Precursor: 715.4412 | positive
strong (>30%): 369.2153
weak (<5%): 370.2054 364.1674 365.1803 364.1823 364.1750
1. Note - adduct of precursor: [2M+Na]+
2. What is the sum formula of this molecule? C20H30N2O3
3. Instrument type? Bruker timsTOF Pro 2
4. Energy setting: 40 eV
5. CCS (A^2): 280.3
